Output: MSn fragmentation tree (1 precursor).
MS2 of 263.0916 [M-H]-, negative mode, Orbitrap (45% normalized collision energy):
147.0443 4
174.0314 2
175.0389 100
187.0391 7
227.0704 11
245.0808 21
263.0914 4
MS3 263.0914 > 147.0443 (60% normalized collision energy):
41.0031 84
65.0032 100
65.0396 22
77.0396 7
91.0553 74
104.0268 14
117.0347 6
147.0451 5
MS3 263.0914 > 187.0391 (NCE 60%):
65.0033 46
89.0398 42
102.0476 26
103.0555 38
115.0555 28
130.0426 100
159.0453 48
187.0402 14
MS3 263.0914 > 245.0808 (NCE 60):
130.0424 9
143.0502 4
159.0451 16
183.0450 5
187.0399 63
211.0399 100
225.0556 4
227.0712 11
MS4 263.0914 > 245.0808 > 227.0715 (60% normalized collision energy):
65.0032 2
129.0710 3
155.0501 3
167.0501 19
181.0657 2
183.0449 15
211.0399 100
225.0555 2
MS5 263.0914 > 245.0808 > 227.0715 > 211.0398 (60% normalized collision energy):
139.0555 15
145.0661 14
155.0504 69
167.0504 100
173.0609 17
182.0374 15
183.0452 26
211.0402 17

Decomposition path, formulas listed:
C14H15O5- -(C5H8O3)-> C9H7O2-
C14H15O5- -(C3H8O2)-> C11H7O3-
C14H15O5- -(H2O)-> C14H13O4- -(H2O)-> C14H11O3- -(CH4)-> C13H7O3-
formula	C14H16O5
class	Phenylpropanoids and polyketides > Coumarins and derivatives
smiles	CC(C)(O)C(O)Cc1cc2ccc(=O)oc2cc1O
name	(+)-Peusedanol
reported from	Peucedanum japonicum
